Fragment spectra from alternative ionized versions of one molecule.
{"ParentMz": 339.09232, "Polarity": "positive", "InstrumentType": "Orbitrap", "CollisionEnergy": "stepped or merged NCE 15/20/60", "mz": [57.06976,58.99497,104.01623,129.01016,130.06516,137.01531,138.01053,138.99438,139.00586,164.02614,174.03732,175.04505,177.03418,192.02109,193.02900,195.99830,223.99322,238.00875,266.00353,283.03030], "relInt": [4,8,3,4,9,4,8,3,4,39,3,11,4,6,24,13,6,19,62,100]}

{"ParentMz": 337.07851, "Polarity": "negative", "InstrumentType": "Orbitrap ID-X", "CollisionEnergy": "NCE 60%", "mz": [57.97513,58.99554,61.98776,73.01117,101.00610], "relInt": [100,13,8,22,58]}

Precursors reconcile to 338.0850 from 339.09232 as [M+H]+; 338.0858 from 337.07851 as [M-H]-.
1. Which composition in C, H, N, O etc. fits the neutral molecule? C16H19ClN2O2S
2. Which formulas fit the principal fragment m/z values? from the [M-H]- precursor, 73.01117 C3H5S-; 58.99554 C2H3S-; 57.97513 CNS-
3. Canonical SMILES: c1cc(Cl)ccc1-c1cc(CSCC(=O)NC(C)(C)C)on1
